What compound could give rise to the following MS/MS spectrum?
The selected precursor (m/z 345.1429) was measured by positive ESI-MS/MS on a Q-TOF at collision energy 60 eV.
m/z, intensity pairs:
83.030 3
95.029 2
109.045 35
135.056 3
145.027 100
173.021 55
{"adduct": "[M+H]+", "neutral_mass": "344.1348", "precursor_ion": "C16H20F3N2O3+", "fragments": "173.021 C8H4F3O+, 145.027 C7H4F3+, 109.045 C7H6F+", "formula": "C16H19F3N2O3", "rdbe": "7", "groups": "carboxylic acid; amide; tertiary amine; benzene ring; piperidine; trifluoromethyl", "smiles": "CN(CC(=O)O)C1CCN(C(=O)c2cccc(C(F)(F)F)c2)CC1"}
